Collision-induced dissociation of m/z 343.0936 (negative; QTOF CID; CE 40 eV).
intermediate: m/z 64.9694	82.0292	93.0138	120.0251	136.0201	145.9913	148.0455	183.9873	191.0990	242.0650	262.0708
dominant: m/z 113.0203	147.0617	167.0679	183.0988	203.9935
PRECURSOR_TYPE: [M-H]-. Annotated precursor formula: C15H17F2N2O3S-. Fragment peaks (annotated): 203.9935 C7H4F2NO2S-, 183.0988 C11H13F2-, 167.0679 C10H9F2-, 147.0617 C10H8F-, 113.0203 C6H3F2-. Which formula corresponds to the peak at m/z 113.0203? C6H3F2-. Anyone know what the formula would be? C15H18F2N2O3S. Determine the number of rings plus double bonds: 7. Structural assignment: CC(C)(C)C(NS(=O)(=O)Cc1ccon1)c1ccc(F)cc1F.
